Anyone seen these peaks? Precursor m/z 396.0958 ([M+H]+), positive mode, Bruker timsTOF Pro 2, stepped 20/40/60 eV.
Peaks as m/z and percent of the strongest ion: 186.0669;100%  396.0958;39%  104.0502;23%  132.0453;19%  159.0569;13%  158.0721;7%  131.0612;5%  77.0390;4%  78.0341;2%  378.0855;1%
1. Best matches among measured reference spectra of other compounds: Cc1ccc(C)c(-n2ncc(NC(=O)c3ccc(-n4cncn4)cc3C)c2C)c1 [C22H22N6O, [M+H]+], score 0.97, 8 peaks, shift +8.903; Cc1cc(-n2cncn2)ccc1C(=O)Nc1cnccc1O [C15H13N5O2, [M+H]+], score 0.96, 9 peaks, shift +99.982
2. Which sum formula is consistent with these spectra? C19H17N5OS2
3. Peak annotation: 186.0669 C10H8N3O+; 158.0721 C9H8N3+; 132.0453 C8H6NO+; 104.0502 C7H6N+; 77.0390 C6H5+
4. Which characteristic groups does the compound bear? amide, benzene ring, thiophene, thiazole
5. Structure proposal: Cc1ccc(-c2nc(NC(=O)c3ccc(-n4cncn4)cc3C)sc2C)s1
